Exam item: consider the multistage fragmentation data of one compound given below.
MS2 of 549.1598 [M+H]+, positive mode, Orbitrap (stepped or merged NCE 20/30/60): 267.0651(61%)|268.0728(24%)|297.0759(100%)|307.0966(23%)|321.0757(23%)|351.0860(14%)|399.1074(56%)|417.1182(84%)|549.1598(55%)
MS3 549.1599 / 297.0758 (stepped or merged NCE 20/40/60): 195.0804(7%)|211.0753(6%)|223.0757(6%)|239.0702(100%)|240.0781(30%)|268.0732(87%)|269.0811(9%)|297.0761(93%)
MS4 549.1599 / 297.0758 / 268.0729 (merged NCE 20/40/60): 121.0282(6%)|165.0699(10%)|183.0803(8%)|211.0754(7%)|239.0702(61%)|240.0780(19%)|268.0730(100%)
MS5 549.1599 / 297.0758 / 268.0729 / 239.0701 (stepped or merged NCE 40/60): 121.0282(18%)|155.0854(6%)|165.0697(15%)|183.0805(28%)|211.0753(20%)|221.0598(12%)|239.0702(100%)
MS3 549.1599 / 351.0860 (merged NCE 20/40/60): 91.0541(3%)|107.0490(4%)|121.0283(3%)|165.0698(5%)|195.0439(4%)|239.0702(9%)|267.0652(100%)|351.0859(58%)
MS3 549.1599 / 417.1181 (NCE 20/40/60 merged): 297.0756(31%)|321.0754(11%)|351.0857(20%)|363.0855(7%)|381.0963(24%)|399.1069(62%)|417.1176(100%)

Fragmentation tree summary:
C26H29O13+, minus C9H16O8 gives C17H13O5+, minus CHO gives C16H12O4+, minus CHO gives C15H11O3+
C26H29O13+, minus C6H14O7 gives C20H15O6+
C26H29O13+, minus C5H8O4 gives C21H21O9+
1. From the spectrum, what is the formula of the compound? C26H28O13
2. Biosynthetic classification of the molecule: Shikimates and Phenylpropanoids / Isoflavonoids
3. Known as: Puerarin 6''-O-xyloside
4. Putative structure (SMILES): c1(O)ccc(-c2coc3c(C4OC(COC5OCC(O)C(O)C5O)C(O)C(O)C4O)c(O)ccc3c2=O)cc1
5. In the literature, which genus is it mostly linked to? Pueraria
